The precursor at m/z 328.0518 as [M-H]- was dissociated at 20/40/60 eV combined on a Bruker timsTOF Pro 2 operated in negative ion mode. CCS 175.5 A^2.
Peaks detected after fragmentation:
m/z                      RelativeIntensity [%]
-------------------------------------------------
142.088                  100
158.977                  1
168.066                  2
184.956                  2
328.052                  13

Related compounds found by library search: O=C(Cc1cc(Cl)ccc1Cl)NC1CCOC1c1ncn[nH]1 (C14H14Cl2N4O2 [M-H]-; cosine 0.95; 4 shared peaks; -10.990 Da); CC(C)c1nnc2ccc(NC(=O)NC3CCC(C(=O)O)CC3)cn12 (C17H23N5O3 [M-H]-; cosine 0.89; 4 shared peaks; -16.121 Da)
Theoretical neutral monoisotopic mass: 329.0585
Which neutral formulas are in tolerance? C14H8F5N3O (+1.0 ppm), C15H17Cl2NO3 (+1.6 ppm), C9H17ClF4NO3P (+6.1 ppm), C18H13ClFNO2 (-8.5 ppm), C8H16ClN5O5S (+9.1 ppm); 85 CHNOPSFCl formulas within 10 ppm
What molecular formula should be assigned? C15H17Cl2NO3
Which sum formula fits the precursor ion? C15H16Cl2NO3-
What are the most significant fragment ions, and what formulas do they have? 142.088 C7H12NO2-
Which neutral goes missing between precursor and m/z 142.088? C8H4Cl2O
Deduced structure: C1CCCC(NC(=O)Cc2c(Cl)cccc2Cl)(C(=O)O)C1
